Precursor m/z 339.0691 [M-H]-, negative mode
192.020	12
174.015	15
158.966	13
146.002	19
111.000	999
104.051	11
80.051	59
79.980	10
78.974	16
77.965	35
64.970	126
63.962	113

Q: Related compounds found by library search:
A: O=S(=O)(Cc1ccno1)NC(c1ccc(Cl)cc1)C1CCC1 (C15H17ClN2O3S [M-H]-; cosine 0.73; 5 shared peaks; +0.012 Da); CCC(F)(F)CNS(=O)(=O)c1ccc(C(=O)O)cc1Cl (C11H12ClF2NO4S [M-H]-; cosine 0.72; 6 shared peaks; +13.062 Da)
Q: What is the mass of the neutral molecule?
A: 340.0761
Q: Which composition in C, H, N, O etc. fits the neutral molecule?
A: C14H17ClN4O2S
Q: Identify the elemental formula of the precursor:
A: C14H16ClN4O2S-
Q: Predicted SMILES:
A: CC1CC1C(NS(=O)(=O)c1cnnn1C)c1ccc(Cl)cc1
Q: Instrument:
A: Bruker timsTOF Pro 2
Q: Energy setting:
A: 60 eV
Q: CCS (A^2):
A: 174.7
